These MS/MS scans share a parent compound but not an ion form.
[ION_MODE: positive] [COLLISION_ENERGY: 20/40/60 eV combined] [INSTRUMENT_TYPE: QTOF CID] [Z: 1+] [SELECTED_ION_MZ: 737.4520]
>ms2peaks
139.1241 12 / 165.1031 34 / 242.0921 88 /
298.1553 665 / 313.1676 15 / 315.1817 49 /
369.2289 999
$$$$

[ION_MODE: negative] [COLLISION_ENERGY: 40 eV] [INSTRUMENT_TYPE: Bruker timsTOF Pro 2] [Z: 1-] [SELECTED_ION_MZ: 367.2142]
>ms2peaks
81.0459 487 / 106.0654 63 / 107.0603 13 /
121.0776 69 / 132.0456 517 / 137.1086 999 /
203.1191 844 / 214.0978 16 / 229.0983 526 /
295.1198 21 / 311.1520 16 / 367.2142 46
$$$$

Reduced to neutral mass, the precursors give 368.2224 from 737.4520 as [2M+H]+; 368.2215 from 367.2142 as [M-H]-.
What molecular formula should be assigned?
C21H28N4O2
Key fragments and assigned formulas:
from the [M-H]- precursor, 229.0983 C13H13N2O2-, 203.1191 C12H15N2O-, 137.1086 C8H13N2-, 132.0456 C8H6NO-, 81.0459 C4H5N2-
Give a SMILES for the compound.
CCC(C)n1ncc(C(=O)Nc2cc(C(=O)NCC3CC3)ccc2C)c1C
